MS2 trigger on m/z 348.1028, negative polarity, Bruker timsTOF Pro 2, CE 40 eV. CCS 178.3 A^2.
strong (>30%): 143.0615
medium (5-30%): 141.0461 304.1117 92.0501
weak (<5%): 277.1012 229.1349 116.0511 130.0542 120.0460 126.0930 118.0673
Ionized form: [M-H]-
What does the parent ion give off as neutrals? CO2 (carbon dioxide) to 304.1117
Elemental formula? C16H19N3O4S
Suggested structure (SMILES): O=C(O)CC1CCCCN1S(=O)(=O)c1cnn(-c2ccccc2)c1
